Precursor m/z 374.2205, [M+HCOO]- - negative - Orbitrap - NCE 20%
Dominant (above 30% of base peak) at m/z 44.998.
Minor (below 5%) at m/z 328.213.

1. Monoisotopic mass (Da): 329.2216
2. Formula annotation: C18H27N5O
3. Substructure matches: urea, pyrrolidine
4. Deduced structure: O=C(NC1CCCC12CC2)N1CC(Cn2cnnc2)C2(CCC2)C1
5. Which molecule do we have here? N-{spiro[2.4]heptan-4-yl}-8-[(4H-1,2,4-triazol-4-yl)methyl]-6-azaspiro[3.4]octane-6-carboxamide
